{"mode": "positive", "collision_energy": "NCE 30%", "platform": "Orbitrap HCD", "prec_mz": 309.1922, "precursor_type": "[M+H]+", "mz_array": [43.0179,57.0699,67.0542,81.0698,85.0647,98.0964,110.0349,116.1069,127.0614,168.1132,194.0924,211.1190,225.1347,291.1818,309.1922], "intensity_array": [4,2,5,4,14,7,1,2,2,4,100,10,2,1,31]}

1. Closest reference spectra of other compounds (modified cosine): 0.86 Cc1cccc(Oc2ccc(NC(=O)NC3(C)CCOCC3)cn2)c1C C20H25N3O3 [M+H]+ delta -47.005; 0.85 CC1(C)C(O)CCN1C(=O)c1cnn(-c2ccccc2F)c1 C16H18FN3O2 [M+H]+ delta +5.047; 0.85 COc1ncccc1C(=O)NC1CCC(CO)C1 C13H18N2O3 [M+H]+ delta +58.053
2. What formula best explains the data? C15H24N4O3
3. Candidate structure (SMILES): O=C(Nc1cnn(CC2CCCO2)c1)NC1CCC(O)CC1
